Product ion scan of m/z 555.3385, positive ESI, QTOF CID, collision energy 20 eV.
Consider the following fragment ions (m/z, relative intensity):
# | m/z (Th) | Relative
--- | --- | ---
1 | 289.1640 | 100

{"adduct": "[2M+Na]+", "neutral_mass": "266.1743", "formula": "C13H22N4O2"}
